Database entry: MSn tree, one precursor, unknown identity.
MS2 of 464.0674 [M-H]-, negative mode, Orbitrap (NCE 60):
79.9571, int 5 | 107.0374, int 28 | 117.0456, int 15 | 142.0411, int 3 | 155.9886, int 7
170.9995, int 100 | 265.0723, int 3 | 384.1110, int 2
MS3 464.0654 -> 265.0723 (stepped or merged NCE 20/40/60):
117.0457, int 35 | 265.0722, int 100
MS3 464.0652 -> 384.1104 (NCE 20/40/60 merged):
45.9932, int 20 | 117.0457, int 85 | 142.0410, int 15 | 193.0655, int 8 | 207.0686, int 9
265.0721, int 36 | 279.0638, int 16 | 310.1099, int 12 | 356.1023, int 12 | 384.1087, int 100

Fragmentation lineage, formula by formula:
C21H14N5O6S- -(O3S)-> C21H14N5O3-
{"formula": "C21H15N5O6S", "smiles": "O=c1c(N=Nc2ccc(S(=O)(=O)O)cc2)c(-c2ccc([N+](=O)[O-])cc2)[nH]n1-c1ccccc1", "name": "PHPS1"}
